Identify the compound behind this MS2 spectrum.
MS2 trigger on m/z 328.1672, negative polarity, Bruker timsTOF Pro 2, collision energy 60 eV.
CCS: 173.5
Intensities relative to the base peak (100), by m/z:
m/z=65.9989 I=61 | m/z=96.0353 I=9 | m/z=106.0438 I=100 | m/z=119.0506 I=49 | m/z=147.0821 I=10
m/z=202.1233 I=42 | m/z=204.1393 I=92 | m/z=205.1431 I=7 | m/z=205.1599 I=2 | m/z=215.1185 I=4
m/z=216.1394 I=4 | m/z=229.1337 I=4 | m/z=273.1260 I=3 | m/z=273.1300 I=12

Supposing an [M-H]- ion, M works out to 328.1672 + 1.0073 = 329.1745 Da.
Got 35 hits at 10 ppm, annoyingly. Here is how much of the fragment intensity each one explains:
C11H23N9OS -0.5 ppm, 97%
C18H23N3O3 +1.6 ppm, 95%
C16H28NO4P -3.4 ppm, 97%
C12H24N7O2P +4.8 ppm, 97%
Coverage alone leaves C18H23N3O3 and C11H23N9OS tied. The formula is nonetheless C18H23N3O3 (+1.6 ppm, RDBE 9).
How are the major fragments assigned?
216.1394 C14H18NO-, loss of C4H4N2O2
215.1185 C13H15N2O-, loss of C5H7NO2
204.1393 C13H18NO-, loss of C5H4N2O2
202.1233 C13H16NO-, loss of C5H6N2O2
147.0821 C10H11O-, loss of C8H11N3O2
119.0506 C8H7O-, loss of C10H15N3O2
65.9989 C3NO-, loss of C15H22N2O2
Possible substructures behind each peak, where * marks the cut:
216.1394 *C(=O)N1CCC(CCc2ccc(*)cc2)CC1
204.1393 *N1CCC(CCc2ccc(O)cc2)CC1
202.1233 *N1CCC(CCc2ccc(O)cc2)CC1
119.0506 *CCc1ccc(O)cc1
Structure: Cc1cc(NC(=O)N2CCC(CCc3ccc(O)cc3)CC2)on1 (C18H23N3O3).
